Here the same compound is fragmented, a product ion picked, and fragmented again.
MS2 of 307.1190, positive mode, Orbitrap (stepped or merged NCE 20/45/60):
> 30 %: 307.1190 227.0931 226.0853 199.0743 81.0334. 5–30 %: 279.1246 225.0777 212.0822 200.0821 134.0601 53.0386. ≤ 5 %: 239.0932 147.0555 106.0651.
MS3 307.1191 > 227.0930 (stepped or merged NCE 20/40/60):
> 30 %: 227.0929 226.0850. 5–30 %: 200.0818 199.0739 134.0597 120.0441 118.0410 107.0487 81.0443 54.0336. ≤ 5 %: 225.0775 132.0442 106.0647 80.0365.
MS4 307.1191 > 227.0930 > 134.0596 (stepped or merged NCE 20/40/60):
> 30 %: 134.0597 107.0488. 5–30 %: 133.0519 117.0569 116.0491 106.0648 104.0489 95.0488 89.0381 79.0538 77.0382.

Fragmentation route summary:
C17H15N4O2+ -(C5H4O)-> C12H11N4O+
Q: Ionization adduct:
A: [M+H]+
Q: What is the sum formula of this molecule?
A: C17H14N4O2
Q: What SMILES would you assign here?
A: Oc1ccc(-c2cnc3ccc(NCc4ccco4)nn23)cc1
Q: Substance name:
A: IRAK inhibitor 2
